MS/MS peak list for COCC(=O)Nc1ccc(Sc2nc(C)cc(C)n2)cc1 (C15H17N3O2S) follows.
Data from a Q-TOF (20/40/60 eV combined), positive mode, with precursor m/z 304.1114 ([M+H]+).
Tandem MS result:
[304.112,100%] "C15H18N3O2S+"
[244.091,24%] "C13H14N3S+"
[211.110,10%]
[210.103,8%]
[136.022,7%] "C7H6NS+"
[107.061,7%] "C6H7N2+"
[104.050,6%] "C7H6N+"
[212.117,6%]
[106.065,4%] "C7H8N+"
[109.076,4%] "C6H9N2+"
[105.057,4%] "C7H7N+"
[230.074,4%] "C12H12N3S+"
[231.082,4%]
[215.064,3%] "C12H11N2S+"
[185.107,3%]
[242.075,3%] "C13H12N3S+"
Collision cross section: 174.0
